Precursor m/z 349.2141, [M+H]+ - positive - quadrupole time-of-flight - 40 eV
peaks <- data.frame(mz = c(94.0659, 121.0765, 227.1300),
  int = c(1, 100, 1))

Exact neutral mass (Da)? 348.2062
Candidate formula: C20H24N6
Write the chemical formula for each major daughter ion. 121.0765 C7H9N2+
What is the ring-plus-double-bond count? 12
Functional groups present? tertiary amine; benzene ring; piperidine; pyrazole
Which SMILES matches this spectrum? c1ccc(-c2nc(C3CCCN(Cc4cnn5c4CCC5)C3)n[nH]2)cc1
Identity: 3-(5-phenyl-1H-1,2,4-triazol-3-yl)-1-({4H,5H,6H-pyrrolo[1,2-b]pyrazol-3-yl}methyl)piperidine
